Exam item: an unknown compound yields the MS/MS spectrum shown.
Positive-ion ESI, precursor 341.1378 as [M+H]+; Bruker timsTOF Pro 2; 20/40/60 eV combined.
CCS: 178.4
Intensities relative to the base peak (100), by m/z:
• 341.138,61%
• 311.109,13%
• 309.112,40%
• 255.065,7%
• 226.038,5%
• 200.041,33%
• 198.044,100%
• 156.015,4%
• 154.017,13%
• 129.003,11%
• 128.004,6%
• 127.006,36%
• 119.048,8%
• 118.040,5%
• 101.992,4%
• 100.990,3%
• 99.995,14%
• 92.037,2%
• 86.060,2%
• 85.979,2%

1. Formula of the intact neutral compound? C15H21ClN4O3
2. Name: 4-[5-chloro-4-(4-methoxypiperidine-1-carbonyl)pyrimidin-2-yl]morpholine
3. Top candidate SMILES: C1CC(OC)CCN1C(=O)c1nc(N2CCOCC2)ncc1Cl
